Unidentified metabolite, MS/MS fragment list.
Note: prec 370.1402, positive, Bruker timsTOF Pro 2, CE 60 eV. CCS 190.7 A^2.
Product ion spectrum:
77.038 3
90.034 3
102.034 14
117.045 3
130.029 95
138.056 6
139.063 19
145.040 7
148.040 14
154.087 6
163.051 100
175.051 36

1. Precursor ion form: [M+H]+
2. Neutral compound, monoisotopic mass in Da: 369.1325
3. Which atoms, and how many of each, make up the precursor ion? C19H20N3O5+
4. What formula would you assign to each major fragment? 175.051 C9H7N2O2+; 163.051 C8H7N2O2+; 148.040 C8H6NO2+; 145.040 C8H5N2O+; 139.063 C7H9NO2+; 138.056 C7H8NO2+; 130.029 C8H4NO+; 102.034 C7H4N+
5. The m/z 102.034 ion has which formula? C7H4N+
6. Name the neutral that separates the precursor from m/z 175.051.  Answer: C10H13NO3
7. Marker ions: 77.038 = phenyl
8. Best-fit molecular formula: C19H19N3O5
9. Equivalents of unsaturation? 12
10. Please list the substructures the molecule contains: amide, methoxy, benzene ring
11. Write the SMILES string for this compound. COc1ccc(OC)c(NC(=O)CCn2[nH]c(=O)c3ccccc3c2=O)c1
